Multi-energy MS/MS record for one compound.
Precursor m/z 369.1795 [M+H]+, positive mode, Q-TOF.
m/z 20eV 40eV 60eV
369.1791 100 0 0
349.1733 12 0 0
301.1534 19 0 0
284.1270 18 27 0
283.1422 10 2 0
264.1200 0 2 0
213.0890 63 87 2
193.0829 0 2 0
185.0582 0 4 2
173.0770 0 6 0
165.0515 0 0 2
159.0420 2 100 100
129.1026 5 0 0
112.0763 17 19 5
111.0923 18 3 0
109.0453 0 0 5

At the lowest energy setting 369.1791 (C19H24F3N2O2+) is the base peak; at the highest, 159.0420 (C8H6F3+) is.
{"fragments": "349.1733 C19H23F2N2O2+, 301.1534 C15H20F3N2O+, 284.1270 C15H17F3NO+, 213.0890 C12H12F3+, 159.0420 C8H6F3+, 112.0763 C6H10NO+, 111.0923 C6H11N2+", "formula": "C19H23F3N2O2", "smiles": "O=C(NCCNC(=O)C1(c2cccc(C(F)(F)F)c2)CCCC1)C1CC1"}
